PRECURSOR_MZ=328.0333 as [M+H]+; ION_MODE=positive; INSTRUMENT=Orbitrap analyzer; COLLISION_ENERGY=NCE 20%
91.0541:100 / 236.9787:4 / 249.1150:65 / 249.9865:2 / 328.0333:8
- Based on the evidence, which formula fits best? C17H14BrNO
- Motif-indicating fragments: 91.0541 = benzyl/tropylium
- Groups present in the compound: aniline nitrogen, benzene ring, aryl bromide
- Elucidated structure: c1cccc(COc2cc3cc(Br)ccc3cc2N)c1
- Record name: 6-BROMO-3-(PHENYLMETHOXY)-2-NAPHTHALENAMINE
